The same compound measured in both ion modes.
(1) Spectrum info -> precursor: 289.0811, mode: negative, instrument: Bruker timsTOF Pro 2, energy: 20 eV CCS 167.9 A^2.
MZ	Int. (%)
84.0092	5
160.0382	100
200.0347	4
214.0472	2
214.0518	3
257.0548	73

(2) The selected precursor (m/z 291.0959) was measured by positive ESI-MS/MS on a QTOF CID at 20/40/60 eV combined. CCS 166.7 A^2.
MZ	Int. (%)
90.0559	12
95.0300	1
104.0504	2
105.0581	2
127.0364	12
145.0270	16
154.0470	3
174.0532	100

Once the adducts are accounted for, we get 290.0884 from 289.0811 as [M-H]-; 290.0886 from 291.0959 as [M+H]+.
Q: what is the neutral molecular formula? C12H13F3N2O3. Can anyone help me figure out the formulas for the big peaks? from the [M-H]- precursor, 257.0548 C11H8F3N2O2-, 160.0382 C7H5F3N-, 84.0092 C3H2NO2-. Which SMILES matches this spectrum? COC(=O)CNC(=O)CNc1cccc(C(F)(F)F)c1.
